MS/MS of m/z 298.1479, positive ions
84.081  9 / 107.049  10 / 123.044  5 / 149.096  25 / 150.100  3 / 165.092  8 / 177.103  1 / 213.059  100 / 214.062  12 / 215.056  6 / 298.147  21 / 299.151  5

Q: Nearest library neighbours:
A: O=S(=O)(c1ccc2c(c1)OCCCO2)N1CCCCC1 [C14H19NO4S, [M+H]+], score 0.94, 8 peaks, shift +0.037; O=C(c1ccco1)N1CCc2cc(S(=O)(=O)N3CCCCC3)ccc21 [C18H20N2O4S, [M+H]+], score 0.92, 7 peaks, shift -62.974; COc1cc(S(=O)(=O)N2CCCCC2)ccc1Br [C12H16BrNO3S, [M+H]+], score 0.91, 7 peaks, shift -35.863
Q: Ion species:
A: [M+H]+
Q: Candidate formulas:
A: C15H23NO3S (+2.6 ppm), C13H25F2NS2 (+3.3 ppm), C10H21F2N5OS (-9.6 ppm); 19 CHNOPSFCl formulas within 10 ppm
Q: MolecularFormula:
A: C15H23NO3S
Q: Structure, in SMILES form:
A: CCCOc1cc(C)ccc1S(=O)(=O)N1CCCCC1
Q: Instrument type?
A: Bruker timsTOF Pro 2
Q: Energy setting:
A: 20 eV
Q: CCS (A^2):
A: 169.5
